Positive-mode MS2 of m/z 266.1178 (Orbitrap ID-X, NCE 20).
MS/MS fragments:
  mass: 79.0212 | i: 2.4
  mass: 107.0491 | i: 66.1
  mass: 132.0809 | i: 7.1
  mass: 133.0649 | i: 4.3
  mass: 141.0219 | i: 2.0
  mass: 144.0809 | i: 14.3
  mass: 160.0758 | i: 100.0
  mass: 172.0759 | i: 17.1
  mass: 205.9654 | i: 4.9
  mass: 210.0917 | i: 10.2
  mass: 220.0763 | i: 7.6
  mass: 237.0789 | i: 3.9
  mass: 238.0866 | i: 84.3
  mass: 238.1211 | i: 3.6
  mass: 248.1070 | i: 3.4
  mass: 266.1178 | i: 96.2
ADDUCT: [M+H]+
FORMULA: C17H15NO2
SMILES: CCOc1ccccc1C=C1C(=O)Nc2ccccc21
